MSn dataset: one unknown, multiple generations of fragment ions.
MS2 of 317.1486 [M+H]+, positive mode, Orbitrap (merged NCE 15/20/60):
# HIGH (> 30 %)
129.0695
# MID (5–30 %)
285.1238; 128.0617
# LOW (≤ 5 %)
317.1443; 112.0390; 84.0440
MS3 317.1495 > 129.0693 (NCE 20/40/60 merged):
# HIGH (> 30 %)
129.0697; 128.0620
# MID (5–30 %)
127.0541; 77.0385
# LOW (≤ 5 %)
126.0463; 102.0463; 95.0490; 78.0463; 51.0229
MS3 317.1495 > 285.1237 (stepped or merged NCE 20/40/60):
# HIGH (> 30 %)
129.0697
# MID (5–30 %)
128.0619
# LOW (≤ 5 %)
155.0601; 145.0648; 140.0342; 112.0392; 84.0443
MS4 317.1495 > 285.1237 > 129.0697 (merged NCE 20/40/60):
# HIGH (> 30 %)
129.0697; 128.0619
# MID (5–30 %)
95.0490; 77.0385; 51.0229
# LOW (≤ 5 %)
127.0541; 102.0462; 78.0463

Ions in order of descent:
C17H21N2O4+ -(C7H12N2O4)-> C10H9+
C17H21N2O4+ -(CH4O)-> C16H17N2O3+ -(C6H8N2O3)-> C10H9+
1. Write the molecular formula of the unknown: C17H20N2O4
2. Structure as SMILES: COC1(CNC(=O)CN2C(=O)CCC2=O)Cc2ccccc2C1
